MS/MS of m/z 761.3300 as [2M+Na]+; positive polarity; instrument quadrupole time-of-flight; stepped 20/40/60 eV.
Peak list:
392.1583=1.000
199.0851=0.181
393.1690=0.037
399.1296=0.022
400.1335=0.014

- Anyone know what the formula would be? C20H23N3O4
- Write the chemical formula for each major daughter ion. 392.1583 C20H23N3NaO4+; 199.0851 C10H12N2NaO+
- Structure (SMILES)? CCc1[nH]c(C(=O)Nc2ccc(N3CCCC3=O)cc2)c(C)c1C(=O)OC
